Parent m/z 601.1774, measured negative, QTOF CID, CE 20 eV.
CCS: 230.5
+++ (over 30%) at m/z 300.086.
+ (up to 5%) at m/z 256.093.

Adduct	[2M-H]-
Formula	C14H14F3NO3
